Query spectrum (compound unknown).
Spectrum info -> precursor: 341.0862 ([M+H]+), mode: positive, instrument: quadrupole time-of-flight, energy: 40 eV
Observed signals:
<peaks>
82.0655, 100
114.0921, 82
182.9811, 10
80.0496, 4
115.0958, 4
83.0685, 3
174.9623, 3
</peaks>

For [M+H]+ the neutral molecule weighs 341.0862 - 1.0073 = 340.0789.
Elemental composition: C15H21BrN2O2, +0.8 ppm, RDBE 6.
Fragment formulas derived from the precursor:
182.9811 C8H8Br+, loss of C7H14N2O2
114.0921 C6H12NO+, loss of C9H10BrNO
82.0655 C5H8N+, loss of C10H14BrNO2
80.0496 C5H6N+, loss of C10H16BrNO2
The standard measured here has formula C15H21BrN2O2 and structure COC1CC(C(=O)NCc2cc(Br)ccc2C)N(C)C1.
The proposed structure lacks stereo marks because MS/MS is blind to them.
